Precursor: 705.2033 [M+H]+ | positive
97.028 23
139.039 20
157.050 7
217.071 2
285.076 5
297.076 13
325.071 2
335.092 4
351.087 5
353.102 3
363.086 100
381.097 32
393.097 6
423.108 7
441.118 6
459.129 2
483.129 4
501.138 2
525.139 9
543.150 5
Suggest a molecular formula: C33H36O17. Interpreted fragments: 381.097 C21H17O7+; 363.086 C21H15O6+; 97.028 C5H5O2+. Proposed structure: COc1c(C2OCC(OC(C)=O)C(OC(C)=O)C2OC(C)=O)c(O)cc2oc(-c3ccc(OC4OC(CO)C(O)C(O)C4O)cc3)cc(=O)c12. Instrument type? Orbitrap ID-X. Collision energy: NCE 30%.
